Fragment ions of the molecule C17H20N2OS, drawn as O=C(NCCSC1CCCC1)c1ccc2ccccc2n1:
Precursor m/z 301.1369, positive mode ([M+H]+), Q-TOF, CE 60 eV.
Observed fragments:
above 30% of base peak: 128.0500 [C9H6N+] | 5-30%: 155.0612 [C10H7N2+]; 101.0387 | below 5%: 77.0384 [C6H5+]; 69.0700 [C5H9+]; 61.0106 [C2H5S+]
Collision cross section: 177.7
